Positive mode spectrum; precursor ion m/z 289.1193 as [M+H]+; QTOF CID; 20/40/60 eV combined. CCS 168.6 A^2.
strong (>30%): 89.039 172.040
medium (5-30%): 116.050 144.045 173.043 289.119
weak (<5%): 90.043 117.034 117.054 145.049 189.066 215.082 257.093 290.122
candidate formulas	C8H16N8O2S (+1.1 ppm), C13H21O5P (-2.2 ppm), C15H16N2O4 (+3.5 ppm), C10H22F2N2OS2 (-7.4 ppm), C10H16F4N2O3 (+8.0 ppm); 37 CHNOPSFCl formulas within 10 ppm
formula	C15H16N2O4
neutral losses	CH4O (methanol) to 257.093
smiles	COC(=O)CC(C)NC(=O)c1ccc(-c2cnco2)cc1
